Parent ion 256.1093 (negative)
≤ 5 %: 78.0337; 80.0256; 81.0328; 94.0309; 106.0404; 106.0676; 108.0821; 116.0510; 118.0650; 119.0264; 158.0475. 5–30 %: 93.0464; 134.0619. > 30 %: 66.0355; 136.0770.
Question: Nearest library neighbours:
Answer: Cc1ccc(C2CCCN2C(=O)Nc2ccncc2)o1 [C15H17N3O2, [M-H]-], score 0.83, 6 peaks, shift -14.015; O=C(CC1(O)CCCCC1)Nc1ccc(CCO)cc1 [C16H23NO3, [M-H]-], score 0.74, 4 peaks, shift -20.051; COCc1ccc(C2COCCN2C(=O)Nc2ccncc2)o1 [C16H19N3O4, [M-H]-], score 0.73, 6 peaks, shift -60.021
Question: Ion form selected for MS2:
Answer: [M-H]-
Question: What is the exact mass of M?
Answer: 257.1164
Question: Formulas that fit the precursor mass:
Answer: C14H15N3O2 (+0.6 ppm), C7H15N9S (-2.1 ppm), C8H21Cl2N5 (-3.2 ppm), C7H12FN9O (+6.6 ppm), C6H20ClN7S (-9.2 ppm); 17 CHNOPSFCl formulas within 10 ppm
Question: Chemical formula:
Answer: C14H15N3O2
Question: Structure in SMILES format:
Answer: O=C(Nc1ccncc1)N1CCCC1c1ccco1
Question: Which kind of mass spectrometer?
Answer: Bruker timsTOF Pro 2
Question: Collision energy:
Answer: 40 eV
Question: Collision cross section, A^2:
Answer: 162.8
